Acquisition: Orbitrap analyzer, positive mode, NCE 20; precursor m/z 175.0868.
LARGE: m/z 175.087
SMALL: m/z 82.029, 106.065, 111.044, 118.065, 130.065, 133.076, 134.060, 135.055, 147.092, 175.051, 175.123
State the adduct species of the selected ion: [M+H]+. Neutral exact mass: 174.0793. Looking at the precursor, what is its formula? C10H11N2O+. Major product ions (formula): 133.076 C8H9N2+. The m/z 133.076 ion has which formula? C8H9N2+. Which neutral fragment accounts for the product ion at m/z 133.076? C2H2O. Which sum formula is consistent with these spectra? C10H10N2O. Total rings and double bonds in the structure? 7. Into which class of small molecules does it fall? Azolines / Pyrazolines. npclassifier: Alkaloids > Anthranilic acid alkaloids. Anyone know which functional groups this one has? lactam; benzene ring. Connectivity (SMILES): CC1=NN(c2ccccc2)C(=O)C1. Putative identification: edaravone. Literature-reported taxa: Homo sapiens.
